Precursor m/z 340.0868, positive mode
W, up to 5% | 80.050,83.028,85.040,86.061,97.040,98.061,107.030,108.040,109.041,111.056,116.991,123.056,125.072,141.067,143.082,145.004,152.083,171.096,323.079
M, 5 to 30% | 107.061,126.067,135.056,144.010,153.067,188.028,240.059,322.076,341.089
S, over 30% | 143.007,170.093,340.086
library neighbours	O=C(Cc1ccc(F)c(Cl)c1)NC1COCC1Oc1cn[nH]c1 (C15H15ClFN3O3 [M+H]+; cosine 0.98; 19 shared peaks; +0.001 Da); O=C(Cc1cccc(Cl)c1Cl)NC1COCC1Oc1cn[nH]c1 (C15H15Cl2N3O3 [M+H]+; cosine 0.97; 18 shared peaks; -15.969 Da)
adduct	[M+H]+
formula	C15H15ClFN3O3
precursor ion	C15H16ClFN3O3+
smiles	c1(CC(=O)NC2COCC2Oc2cn[nH]c2)ccc(F)cc1Cl
name	2-(2-chloro-4-fluorophenyl)-N-[(3S,4S)-4-(1H-pyrazol-4-yloxy)oxolan-3-yl]acetamide
instrument	Bruker timsTOF Pro 2
collision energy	20/40/60 eV combined
ccs	169.8
